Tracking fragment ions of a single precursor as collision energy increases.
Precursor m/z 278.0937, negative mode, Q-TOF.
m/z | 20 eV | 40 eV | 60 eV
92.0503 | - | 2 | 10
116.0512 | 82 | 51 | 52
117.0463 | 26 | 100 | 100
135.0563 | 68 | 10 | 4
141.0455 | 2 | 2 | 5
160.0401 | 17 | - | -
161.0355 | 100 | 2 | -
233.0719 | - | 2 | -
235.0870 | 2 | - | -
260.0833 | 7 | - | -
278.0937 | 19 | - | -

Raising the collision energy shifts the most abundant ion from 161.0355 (C8H5N2O2-) to 117.0463 (C7H5N2-).
ADDUCT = [M-H]-
FRAGMENTS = 161.0355 C8H5N2O2-; 135.0563 C7H7N2O-; 117.0463 C7H5N2-; 116.0512 C8H6N-
FORMULA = C16H13N3O2
SMILES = NC(=O)c1ccccc1NC(=O)c1c[nH]c2ccccc12
NAME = N-(2-carbamoylphenyl)-1H-indole-3-carboxamide
